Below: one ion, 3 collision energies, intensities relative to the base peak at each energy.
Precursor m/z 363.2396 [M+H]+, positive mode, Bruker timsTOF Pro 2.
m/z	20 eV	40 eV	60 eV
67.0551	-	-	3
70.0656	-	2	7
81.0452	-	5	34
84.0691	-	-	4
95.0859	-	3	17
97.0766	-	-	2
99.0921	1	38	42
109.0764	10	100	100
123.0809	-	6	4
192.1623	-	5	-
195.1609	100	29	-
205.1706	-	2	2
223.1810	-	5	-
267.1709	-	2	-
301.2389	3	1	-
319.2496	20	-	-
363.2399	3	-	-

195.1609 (C10H19N4+) rules the low-energy spectrum, and 109.0764 (C6H9N2+) rules the high-energy one.
For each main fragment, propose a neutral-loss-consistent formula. 319.2496 C18H31N4O+; 195.1609 C10H19N4+; 109.0764 C6H9N2+; 99.0921 C5H11N2+; 95.0859 C7H11+; 81.0452 C4H5N2+. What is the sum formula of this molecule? C19H30N4O3. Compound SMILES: CCn1ccnc1CN1CCN(C(=O)C2(C(=O)O)CCCCCC2)CC1.
